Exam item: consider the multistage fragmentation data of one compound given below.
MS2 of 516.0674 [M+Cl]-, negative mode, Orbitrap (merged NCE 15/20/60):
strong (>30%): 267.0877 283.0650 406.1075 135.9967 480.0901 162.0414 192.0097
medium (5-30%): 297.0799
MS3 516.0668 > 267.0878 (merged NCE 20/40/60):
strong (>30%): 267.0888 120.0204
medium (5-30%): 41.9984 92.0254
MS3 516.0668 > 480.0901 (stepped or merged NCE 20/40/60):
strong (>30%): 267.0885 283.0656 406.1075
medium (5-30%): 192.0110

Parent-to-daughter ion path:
C23H20Cl2N5O3S- -(ClH)-> C23H19ClN5O3S-
{"formula": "C23H20ClN5O3S", "name": "N-(3-chloro-4-methoxyphenyl)-2-({3-[(4-methylphenyl)methyl]-4-oxo-3,4-dihydropteridin-2-yl}sulfanyl)acetamide", "smiles": "COc1ccc(NC(=O)CSc2nc3nccnc3c(=O)n2Cc2ccc(C)cc2)cc1Cl"}
